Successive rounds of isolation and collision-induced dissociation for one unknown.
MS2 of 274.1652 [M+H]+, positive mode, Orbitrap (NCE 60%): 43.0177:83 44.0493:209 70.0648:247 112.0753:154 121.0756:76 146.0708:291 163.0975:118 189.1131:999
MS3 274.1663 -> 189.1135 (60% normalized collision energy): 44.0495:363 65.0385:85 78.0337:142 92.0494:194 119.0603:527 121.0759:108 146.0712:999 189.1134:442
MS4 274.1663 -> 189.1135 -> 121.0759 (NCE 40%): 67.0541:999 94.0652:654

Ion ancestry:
C14H20N5O+ -(C4H7NO)-> C10H13N4+
Formula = C14H19N5O
Smiles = C1CN(C(C)=O)CCN1c1ncnc2[nH]c(C)c(C)c12
